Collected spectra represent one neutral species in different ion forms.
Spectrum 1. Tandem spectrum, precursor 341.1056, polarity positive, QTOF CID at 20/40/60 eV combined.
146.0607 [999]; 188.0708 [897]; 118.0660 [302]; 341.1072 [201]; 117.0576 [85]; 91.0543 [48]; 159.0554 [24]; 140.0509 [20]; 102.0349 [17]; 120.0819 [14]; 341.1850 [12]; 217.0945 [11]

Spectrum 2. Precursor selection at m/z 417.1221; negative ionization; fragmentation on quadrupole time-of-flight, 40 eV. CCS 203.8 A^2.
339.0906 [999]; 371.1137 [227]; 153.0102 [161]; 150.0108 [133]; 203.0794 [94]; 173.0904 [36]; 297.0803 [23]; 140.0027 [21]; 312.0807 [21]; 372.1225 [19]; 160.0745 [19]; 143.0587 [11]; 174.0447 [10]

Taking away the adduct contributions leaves 372.1245 from 341.1056 as [M+H-CH3OH]+; 372.1239 from 417.1221 as [M+HCOO]-.
formula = C20H21ClN2O3
fragments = from the [M+H-CH3OH]+ precursor, 188.0708 C11H10NO2+; 146.0607 C9H8NO+; 118.0660 C8H8N+; 117.0576 C8H7N+; 91.0543 C7H7+
name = 1-acetyl-N-[2-(4-chlorophenyl)-2-methoxyethyl]-2,3-dihydro-1H-indole-5-carboxamide
smiles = COC(CNC(=O)c1ccc2c(c1)CCN2C(C)=O)c1ccc(Cl)cc1
